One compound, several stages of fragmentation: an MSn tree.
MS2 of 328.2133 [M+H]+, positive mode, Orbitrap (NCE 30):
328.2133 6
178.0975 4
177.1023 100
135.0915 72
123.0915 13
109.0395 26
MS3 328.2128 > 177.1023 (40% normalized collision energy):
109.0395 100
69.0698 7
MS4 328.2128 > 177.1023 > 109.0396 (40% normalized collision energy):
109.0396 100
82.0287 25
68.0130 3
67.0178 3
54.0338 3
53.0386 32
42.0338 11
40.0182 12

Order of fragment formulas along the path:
C18H26N5O+ -(C8H13N3)-> C10H13N2O+ -(C5H8)-> C5H5N2O+
Formula: C18H25N5O
Smiles: Cc1c(C(=O)NCc2ncccc2N(C)C)cnn1C1CCCC1
